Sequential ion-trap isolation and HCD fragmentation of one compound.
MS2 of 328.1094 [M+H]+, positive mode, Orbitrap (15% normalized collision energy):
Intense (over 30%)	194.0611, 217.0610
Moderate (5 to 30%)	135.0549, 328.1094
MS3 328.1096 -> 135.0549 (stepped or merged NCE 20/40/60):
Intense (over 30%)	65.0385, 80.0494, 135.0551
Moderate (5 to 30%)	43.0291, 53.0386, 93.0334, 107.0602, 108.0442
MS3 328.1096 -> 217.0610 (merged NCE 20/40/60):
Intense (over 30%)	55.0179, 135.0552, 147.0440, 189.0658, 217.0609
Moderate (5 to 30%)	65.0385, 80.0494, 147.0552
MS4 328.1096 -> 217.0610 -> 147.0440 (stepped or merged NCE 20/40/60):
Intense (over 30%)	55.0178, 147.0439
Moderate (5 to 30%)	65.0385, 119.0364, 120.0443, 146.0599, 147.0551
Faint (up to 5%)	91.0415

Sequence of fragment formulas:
C17H15FN3O3+ -(C10H8FNO2)-> C7H7N2O+
C17H15FN3O3+ -(C6H6FN)-> C11H9N2O3+
1. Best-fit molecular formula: C17H14FN3O3
2. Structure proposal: O=C(CCC(=O)Nc1noc2ccccc12)Nc1ccc(F)cc1
